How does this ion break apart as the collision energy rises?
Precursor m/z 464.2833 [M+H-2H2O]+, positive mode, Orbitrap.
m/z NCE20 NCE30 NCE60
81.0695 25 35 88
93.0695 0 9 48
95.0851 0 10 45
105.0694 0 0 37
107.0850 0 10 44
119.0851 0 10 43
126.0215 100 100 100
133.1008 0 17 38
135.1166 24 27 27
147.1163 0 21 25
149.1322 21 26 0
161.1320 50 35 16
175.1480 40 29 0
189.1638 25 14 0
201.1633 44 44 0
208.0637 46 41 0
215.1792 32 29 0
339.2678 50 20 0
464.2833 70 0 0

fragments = 339.2678 C24H35O+, 215.1792 C16H23+, 208.0637 C7H14NO4S+, 201.1633 C15H21+, 189.1638 C14H21+, 175.1480 C13H19+, 161.1320 C12H17+, 149.1322 C11H17+
formula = C26H45NO6S
class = Steroids and steroid derivatives / Bile acids, alcohols and derivatives
np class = Terpenoids > Steroids
smiles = CC(CCC(=O)NCCS(=O)(=O)O)C1CCC2C3CCC4CC(O)CCC4(C)C3CC(O)C12C
name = Taurodeoxycholic acid
